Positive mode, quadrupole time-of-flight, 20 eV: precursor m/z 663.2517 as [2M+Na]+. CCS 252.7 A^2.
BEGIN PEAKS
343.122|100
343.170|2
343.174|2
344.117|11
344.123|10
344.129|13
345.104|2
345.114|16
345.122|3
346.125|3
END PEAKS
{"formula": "C15H20N4O2S"}
